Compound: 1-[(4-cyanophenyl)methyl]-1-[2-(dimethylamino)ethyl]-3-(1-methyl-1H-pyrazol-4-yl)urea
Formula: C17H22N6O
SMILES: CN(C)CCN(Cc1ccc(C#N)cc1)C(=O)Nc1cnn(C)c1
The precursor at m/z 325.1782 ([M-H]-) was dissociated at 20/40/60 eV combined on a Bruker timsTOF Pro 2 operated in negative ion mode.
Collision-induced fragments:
abundant (> 30 %): 102.0352 [C7H4N-],122.0363 [C5H4N3O-],325.1785 [C17H21N6O-]
less abundant (5–30 %): 95.0252 [C4H3N2O-],107.0127 [C4HN3O-],130.0534 [C8H6N2-],202.1348 [C12H16N3-],253.0967 [C13H11N5O-]
